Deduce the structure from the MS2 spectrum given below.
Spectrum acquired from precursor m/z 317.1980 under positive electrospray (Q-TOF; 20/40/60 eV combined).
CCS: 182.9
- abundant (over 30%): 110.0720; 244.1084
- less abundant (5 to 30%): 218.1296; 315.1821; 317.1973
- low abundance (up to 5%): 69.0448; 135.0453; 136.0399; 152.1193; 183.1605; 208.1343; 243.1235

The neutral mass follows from [M+H]+ as 317.1980 - 1.0073 = 316.1907 Da.
18 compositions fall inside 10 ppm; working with C17H24N4O2 (+2.5 ppm; RDBE 8).
Product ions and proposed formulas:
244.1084 C13H14N3O2+, loss of C4H11N
218.1296 C12H16N3O+, loss of C5H9NO
110.0720 C5H8N3+, loss of C12H17NO2
The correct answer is 2-[(4,5-dimethyl-4H-1,2,4-triazol-3-yl)methoxy]-5-methyl-N-(2-methylpropyl)benzamide, C17H24N4O2, SMILES C(Oc1ccc(C)cc1C(=O)NCC(C)C)c1nnc(C)n1C.
